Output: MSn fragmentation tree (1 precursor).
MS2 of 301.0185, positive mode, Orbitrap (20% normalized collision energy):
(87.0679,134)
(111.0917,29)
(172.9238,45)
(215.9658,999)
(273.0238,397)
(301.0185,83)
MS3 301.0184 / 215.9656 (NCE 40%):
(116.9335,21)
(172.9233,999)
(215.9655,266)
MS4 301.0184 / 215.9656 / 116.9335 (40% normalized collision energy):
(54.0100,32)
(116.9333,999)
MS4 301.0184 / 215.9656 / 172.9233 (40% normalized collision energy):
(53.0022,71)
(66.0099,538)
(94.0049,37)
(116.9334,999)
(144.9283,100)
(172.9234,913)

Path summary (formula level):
C11H14BrN2O3+, minus C4H7NO gives C7H7BrNO2+, minus C4H5NO2 gives C3H2Br+
C11H14BrN2O3+, minus C4H7NO gives C7H7BrNO2+, minus C2H5N gives C5H2BrO2+
- Adduct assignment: [M+H]+
- Molecular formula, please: C11H13BrN2O3
- In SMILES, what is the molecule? CCC1C(=O)NCCN1C(=O)c1ccc(Br)o1
- Molecule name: 4-[(5-bromofuran-2-yl)carbonyl]-3-ethylpiperazin-2-one
